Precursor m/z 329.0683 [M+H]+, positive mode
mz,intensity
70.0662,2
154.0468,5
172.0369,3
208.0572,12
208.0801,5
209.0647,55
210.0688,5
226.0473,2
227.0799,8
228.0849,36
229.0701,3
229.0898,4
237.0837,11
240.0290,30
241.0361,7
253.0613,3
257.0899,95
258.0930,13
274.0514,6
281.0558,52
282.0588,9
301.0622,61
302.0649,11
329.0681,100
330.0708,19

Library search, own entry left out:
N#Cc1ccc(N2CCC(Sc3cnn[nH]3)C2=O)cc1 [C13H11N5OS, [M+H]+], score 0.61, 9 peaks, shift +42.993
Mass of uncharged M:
328.0606
Formula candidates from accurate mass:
C13H11F3N4OS (+1.4 ppm), C9H16F4O6S (+2.0 ppm), C9H11F3N4O6 (-6.2 ppm); 92 CHNOPSFCl formulas within 10 ppm
Elemental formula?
C13H11F3N4OS
Rings/DBs:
9
Elucidated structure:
O=C1C(Sc2cnn[nH]2)CCN1c1ccccc1C(F)(F)F
MS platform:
Bruker timsTOF Pro 2
Collision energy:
20 eV
Collision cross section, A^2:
166.2
